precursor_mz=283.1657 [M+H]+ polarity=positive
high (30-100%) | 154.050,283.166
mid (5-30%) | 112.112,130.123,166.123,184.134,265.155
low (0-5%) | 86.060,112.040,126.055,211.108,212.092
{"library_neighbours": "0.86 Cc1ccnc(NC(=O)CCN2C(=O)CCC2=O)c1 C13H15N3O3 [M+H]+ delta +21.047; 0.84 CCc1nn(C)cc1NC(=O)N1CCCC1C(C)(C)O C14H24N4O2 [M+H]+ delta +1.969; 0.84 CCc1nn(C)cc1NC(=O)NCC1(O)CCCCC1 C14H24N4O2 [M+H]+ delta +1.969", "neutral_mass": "282.1580", "formula": "C14H22N2O4", "neutral_losses": "H2O (water) to 265.155", "smiles": "CC1CN(C(=O)CCN2C(=O)CCC2=O)CC(C)(C)O1", "instrument": "Bruker timsTOF Pro 2", "collision_energy": "20 eV", "ccs": "166.6"}
